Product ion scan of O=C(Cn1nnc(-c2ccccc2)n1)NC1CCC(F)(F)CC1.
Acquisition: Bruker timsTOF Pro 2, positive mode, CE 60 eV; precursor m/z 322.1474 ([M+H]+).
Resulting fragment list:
peak_mz, Abund
77.039, 543
78.035, 26
79.055, 492
80.050, 49
81.070, 29
91.055, 71
93.058, 71
94.066, 138
95.030, 44
97.046, 465
99.061, 1000
104.050, 362
106.066, 31
107.073, 56
108.081, 72
114.072, 119
117.051, 59
128.087, 170
134.078, 42
136.077, 34
